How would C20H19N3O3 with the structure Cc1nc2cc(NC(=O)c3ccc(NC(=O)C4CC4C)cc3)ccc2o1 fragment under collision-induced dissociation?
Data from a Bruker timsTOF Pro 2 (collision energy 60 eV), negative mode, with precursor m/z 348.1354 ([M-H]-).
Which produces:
91.042	9
92.052	100
104.038	22
106.030	2
118.029	2
132.033	23
147.056	59
173.037	4
173.084	4
174.094	2
CCS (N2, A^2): 199.1
